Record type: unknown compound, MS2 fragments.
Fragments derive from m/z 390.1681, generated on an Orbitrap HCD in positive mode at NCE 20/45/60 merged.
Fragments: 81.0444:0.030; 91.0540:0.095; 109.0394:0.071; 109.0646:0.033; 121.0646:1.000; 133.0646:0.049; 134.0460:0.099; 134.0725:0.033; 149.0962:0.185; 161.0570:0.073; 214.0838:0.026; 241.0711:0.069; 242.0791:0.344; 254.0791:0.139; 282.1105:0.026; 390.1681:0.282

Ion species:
[M+H]+
Deduce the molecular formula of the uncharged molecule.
C20H19N7O2
Predicted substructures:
methoxy; benzene ring; furan; pyrazole; pyrimidine
Propose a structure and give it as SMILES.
COc1ccc(CCCn2ncc3c2nc(N)n2nc(-c4ccco4)nc32)cc1
